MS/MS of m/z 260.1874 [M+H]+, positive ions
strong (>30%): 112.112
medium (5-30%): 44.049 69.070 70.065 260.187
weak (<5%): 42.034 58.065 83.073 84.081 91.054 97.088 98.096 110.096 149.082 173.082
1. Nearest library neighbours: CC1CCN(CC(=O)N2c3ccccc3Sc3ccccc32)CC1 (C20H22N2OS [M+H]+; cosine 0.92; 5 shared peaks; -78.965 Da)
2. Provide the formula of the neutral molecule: C14H21N5
3. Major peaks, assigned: 112.112 C7H14N+; 84.081 C5H10N+; 70.065 C4H8N+; 69.070 C5H9+; 44.049 C2H6N+
4. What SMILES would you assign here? CC1CCN(C)CC1N(C)c1ncnc2[nH]ccc12
5. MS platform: Orbitrap ID-X
6. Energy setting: NCE 45
